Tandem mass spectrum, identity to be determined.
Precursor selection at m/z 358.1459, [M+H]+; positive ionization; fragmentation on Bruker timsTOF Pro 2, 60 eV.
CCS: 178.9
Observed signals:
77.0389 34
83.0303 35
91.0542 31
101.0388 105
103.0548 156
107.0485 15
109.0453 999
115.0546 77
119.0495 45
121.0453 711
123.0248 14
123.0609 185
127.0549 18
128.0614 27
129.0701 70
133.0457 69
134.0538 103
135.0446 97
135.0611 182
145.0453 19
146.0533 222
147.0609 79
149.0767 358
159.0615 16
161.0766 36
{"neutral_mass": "357.1376", "precursor_ion": "C20H21FNO4+", "fragments": "149.0767 C10H10F+; 146.0533 C10H7F+; 135.0611 C9H8F+; 134.0538 C9H7F+; 123.0609 C8H8F+; 121.0453 C8H6F+; 109.0453 C7H6F+; 101.0388 C8H5+", "diagnostic_ions": "109.0453 = fluorobenzyl", "formula": "C20H20FNO4", "rdbe": "11", "groups": "carboxylic acid; amide; benzene ring; aryl fluoride", "smiles": "O=C(O)c1cccc(CNC(=O)C2(c3ccc(F)cc3)CCOCC2)c1", "name": "3-({[4-(4-fluorophenyl)oxan-4-yl]formamido}methyl)benzoic acid"}
